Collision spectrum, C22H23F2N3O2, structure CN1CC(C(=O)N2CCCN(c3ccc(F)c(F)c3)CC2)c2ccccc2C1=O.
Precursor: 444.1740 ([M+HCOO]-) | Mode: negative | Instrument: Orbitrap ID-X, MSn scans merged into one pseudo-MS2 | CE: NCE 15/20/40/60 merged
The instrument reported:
large, 30-100%:
44.9978
medium, 5-30%:
70.0659 / 188.0715 / 211.1045 / 398.1687
small, 0-5%:
154.0468
